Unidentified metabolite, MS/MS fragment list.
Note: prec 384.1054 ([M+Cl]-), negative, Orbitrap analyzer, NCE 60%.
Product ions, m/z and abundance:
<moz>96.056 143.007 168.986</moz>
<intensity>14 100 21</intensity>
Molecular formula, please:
C18H21ClFN3O
Anyone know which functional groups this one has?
amide, benzene ring, pyrazole, aryl fluoride, aryl chloride
Molecular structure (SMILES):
Cc1cc(NC(=O)Cc2ccc(F)c(Cl)c2)n(C2CCCCC2)n1
